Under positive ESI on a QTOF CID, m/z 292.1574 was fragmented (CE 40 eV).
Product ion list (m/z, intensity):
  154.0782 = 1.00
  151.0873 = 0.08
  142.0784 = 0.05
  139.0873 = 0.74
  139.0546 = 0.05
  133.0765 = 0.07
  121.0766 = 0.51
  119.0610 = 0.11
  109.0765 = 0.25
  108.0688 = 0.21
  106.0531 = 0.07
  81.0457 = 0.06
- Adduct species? [M+H]+
- Determine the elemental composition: C14H18FN5O
- Functional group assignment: aniline nitrogen, imidazole, pyrimidine, aryl fluoride
- What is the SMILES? CCc1ncnc(NCC2CCOC2c2ncc[nH]2)c1F
